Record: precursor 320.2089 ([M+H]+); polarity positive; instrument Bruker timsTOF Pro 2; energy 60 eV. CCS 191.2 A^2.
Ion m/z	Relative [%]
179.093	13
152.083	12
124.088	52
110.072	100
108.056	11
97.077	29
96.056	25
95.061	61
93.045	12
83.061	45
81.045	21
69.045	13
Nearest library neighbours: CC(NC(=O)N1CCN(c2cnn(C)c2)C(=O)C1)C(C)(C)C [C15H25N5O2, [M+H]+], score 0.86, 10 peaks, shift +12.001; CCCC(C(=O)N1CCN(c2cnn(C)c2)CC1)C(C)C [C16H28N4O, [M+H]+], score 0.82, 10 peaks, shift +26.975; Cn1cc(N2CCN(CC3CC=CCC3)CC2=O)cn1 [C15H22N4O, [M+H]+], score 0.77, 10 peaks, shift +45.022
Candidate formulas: C16H25N5O2 (+2.5 ppm), C15H30ClN3O2 (-3.2 ppm), C11H25F4N5O (+6.6 ppm); 11 CHNOPSFCl formulas within 10 ppm
Based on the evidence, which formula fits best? C16H25N5O2
What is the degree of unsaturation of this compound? 7
Putative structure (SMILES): CC1CCC(NC(=O)N2CCN(c3cnn(C)c3)C(=O)C2)CC1
